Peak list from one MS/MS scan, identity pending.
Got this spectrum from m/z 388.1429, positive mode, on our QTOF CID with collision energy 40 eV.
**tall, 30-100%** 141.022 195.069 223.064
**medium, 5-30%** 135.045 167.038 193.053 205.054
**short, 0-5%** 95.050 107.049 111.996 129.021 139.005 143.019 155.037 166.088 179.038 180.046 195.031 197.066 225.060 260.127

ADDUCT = [M+H]+
FRAGMENTS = 223.064 C11H12ClN2O+; 195.069 C10H12ClN2+; 167.038 C8H8ClN2+; 141.022 C6H6ClN2+; 135.045 C8H7O2+
FORMULA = C20H22ClN3O3
RDBE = 11
GROUPS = carboxylic acid, amide, aniline nitrogen, benzene ring, pyridine, piperidine, aryl chloride
SMILES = CN(Cc1ccc(C(=O)O)cc1)C(=O)C1CCN(c2ccc(Cl)cn2)CC1
NAME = 4-({1-[1-(5-chloropyridin-2-yl)piperidin-4-yl]-N-methylformamido}methyl)benzoic acid
